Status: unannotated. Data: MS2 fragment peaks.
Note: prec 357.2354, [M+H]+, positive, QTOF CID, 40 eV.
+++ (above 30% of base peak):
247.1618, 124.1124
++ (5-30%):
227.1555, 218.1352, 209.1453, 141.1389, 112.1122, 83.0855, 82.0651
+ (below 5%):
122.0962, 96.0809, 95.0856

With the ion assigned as [M+H]+, the free molecule has mass 357.2354 - 1.0073 = 356.2281.
Elemental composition C19H30F2N2O2 (+1.7 ppm, RDBE 5), picked from 29 formulas within 10 ppm.
My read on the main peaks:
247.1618 C12H21F2N2O+, loss of C7H10O
227.1555 C12H20FN2O+, loss of C7H11FO
218.1352 C11H18F2NO+, loss of C8H13NO
209.1453 C12H18FN2+, loss of C7H13FO2
141.1389 C8H17N2+, loss of C11H14F2O2
124.1124 C8H14N+, loss of C11H17F2NO2
112.1122 C7H14N+, loss of C12H17F2NO2
83.0855 C6H11+, loss of C13H20F2N2O2
82.0651 C5H8N+, loss of C14H23F2NO2
Our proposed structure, CC(C(=O)N1CCC(C2(NC(=O)CC(C)(F)F)CC2)CC1)C1CCC1, matches the formula C19H30F2N2O2.
